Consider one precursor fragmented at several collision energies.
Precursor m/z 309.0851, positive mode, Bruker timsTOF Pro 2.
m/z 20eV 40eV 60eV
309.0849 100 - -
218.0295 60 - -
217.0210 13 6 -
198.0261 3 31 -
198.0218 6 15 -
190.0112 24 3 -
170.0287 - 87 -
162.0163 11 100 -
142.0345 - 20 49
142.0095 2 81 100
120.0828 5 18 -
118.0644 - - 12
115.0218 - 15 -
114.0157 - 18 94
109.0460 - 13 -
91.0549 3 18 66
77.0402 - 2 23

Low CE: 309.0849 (C15H12F3N2O2+) most intense. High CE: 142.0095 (C6H2F2NO+) most intense.
1. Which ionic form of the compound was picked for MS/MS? [M+H-CH3OH]+
2. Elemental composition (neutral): C16H15F3N2O3
3. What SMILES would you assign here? COCc1ccc(CNC(=O)c2ccc(C(F)(F)F)c(=O)[nH]2)cc1
4. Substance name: N-{[4-(methoxymethyl)phenyl]methyl}-6-oxo-5-(trifluoromethyl)-1,6-dihydropyridine-2-carboxamide
